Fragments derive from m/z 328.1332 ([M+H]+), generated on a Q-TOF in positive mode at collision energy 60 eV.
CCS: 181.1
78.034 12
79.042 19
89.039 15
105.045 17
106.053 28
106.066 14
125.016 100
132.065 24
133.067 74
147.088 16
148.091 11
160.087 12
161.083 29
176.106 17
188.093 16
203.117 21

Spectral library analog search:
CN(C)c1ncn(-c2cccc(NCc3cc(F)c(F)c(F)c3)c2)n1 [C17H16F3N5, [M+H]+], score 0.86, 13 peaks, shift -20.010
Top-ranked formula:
C17H18ClN5
Note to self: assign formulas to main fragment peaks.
203.117 C10H13N5+, 161.083 C8H9N4+, 125.016 C7H6Cl+
What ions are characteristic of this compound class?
125.016 = chlorobenzyl
Suggested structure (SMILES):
CN(C)c1ncn(-c2cccc(NCc3cccc(Cl)c3)c2)n1
